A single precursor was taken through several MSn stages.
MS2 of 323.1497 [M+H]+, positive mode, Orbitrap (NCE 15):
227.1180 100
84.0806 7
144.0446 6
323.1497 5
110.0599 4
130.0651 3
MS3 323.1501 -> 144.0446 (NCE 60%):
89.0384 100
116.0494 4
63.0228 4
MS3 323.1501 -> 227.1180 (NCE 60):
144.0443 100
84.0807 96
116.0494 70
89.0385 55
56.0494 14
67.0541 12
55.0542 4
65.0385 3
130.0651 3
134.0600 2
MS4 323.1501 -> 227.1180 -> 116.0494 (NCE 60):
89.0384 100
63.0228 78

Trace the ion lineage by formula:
C18H19N4O2+ -(C9H13N3O)-> C9H6NO+
C18H19N4O2+ -(C4H4N2O)-> C14H15N2O+ -(C6H9NO)-> C8H6N+
1. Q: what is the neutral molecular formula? C18H18N4O2
2. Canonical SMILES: C1(Oc2cnccn2)CCCN(C(=O)c2cc3ccccc3[nH]2)C1
